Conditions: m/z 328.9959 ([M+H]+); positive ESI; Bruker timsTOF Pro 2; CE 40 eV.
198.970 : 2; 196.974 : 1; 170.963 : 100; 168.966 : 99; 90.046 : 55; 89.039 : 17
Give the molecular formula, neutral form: C12H13BrN2O2S
Which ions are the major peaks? 168.966 C7H6Br+, 90.046 C7H6+, 89.039 C7H5+
Neutral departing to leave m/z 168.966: C5H8N2O2S
Ring/double-bond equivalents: 7
Connectivity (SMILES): Cc1cc(C)n(S(=O)(=O)c2ccc(Br)cc2C)n1
